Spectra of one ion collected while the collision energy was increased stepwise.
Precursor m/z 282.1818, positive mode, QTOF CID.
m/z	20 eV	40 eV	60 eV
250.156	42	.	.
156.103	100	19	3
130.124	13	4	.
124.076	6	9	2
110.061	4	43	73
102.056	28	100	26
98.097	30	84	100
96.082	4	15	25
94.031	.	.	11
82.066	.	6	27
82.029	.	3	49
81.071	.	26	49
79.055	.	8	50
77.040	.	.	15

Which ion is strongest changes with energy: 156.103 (C8H14NO2+) at the low end, 98.097 (C6H12N+) at the high end.
1. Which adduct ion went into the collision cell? [M+H]+
2. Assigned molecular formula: C14H23N3O3
3. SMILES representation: COC1CCCN(C(=O)NCCc2cc(C)no2)CC1
4. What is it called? 4-methoxy-N-[2-(3-methyl-1,2-oxazol-5-yl)ethyl]azepane-1-carboxamide
